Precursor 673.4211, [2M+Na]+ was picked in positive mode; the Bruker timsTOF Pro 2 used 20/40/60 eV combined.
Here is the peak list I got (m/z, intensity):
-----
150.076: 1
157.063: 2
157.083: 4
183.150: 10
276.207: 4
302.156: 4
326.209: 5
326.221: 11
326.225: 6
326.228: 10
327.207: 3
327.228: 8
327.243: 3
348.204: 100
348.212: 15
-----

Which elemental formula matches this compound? C20H27N3O
Can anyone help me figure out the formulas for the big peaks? 348.204 C20H27N3NaO+; 183.150 C10H19N2O+
Detected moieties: amide; tertiary amine; benzene ring; pyridine; piperazine
Structure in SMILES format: C(C)(C)(C)C(=O)N1CCN(Cc2cc(C)nc3ccccc23)CC1
